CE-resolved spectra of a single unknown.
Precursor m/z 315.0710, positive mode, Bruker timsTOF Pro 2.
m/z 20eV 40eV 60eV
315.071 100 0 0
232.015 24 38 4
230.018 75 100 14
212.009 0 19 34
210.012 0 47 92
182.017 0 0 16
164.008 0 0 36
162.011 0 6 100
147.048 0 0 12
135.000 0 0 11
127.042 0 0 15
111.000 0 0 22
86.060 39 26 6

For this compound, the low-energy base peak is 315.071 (C14H14ClF2N2O2+) and the high-energy base peak is 162.011 (C9H5ClN+).
Which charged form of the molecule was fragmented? [M+H]+. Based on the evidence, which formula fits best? C14H13ClF2N2O2. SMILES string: CCNC(=O)COc1cc(C(F)F)nc2ccc(Cl)cc12. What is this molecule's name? 2-{[6-chloro-2-(difluoromethyl)quinolin-4-yl]oxy}-N-ethylacetamide.
